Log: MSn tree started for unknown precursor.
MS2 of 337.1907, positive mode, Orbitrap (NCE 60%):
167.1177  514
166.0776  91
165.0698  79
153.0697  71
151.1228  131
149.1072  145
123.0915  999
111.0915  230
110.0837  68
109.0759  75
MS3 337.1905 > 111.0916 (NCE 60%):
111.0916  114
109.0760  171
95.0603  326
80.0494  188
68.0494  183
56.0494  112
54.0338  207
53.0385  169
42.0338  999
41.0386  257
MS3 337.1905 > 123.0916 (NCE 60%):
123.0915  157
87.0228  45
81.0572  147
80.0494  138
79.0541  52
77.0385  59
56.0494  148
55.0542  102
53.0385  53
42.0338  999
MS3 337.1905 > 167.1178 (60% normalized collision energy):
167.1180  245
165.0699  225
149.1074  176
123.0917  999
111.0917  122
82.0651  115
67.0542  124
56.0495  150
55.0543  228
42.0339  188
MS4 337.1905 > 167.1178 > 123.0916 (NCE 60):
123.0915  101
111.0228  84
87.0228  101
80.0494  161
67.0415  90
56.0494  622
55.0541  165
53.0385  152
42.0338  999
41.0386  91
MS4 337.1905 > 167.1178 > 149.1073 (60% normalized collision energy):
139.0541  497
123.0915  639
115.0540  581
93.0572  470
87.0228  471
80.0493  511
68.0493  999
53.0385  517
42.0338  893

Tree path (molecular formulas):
C21H25N2O2+ -(C15H14O2)-> C6H11N2+
C21H25N2O2+ -(C14H14O2)-> C7H11N2+
C21H25N2O2+ -(C12H10O)-> C9H15N2O+ -(C2H4O)-> C7H11N2+
C21H25N2O2+ -(C12H10O)-> C9H15N2O+ -(H2O)-> C9H13N2+
- Ionized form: [M+H]+
- Which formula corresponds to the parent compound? C21H24N2O2
- Resolved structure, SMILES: Cc1nn(CC(O)COc2ccc(-c3ccccc3)cc2)c(C)c1C
